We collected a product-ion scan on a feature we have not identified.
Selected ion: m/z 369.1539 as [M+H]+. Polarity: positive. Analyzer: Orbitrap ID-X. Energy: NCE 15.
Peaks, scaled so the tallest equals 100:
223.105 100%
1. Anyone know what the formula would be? C17H19F3N4O2
2. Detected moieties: amide, tertiary amine, benzene ring, piperidine, trifluoromethyl
3. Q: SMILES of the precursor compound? O=C(CN1CCCCC1c1nc(-c2ccccc2)no1)NCC(F)(F)F
